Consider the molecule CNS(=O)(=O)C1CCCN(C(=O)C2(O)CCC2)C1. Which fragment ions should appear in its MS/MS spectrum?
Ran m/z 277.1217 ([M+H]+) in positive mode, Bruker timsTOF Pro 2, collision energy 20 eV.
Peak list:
strong: 164.108 [C10H14NO+] 179.085 [C6H15N2O2S+] 246.080 [C10H16NO4S+] 259.112 [C11H19N2O3S+] | medium: 84.082 [C5H10N+] 165.115 [C10H15NO+] 182.118 [C10H16NO2+] 277.123 [C11H21N2O4S+]
Ion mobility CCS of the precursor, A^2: 154.9
